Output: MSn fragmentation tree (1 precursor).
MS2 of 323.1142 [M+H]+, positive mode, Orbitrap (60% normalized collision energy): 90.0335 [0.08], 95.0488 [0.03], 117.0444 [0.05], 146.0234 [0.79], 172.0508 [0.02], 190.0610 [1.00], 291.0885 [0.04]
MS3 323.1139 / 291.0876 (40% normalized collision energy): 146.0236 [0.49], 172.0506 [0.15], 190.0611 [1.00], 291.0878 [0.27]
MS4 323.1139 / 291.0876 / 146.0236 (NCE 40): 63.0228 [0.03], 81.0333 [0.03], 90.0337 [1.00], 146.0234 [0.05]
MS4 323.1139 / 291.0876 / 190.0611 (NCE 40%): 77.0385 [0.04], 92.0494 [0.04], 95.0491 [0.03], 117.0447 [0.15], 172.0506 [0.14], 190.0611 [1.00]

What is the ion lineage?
C17H15N4O3+, minus CH4O gives C16H11N4O2+, minus C8H7N3 gives C8H4NO2+
{"formula": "C17H14N4O3", "smiles": "COC(=O)c1ccccc1NC(=O)c1ncn(-c2ccccc2)n1"}
